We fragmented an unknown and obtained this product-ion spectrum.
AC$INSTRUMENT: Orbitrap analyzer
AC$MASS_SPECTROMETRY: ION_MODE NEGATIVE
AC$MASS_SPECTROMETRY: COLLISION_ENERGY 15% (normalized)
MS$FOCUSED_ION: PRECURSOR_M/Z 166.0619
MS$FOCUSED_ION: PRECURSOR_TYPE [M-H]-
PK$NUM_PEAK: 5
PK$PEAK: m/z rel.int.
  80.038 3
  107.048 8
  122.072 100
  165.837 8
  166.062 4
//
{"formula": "C7H9N3O2", "smiles": "O=C(O)C1Cc2nc[nH]c2CN1", "name": "Spinacine", "reported_from": "Panax ginseng"}
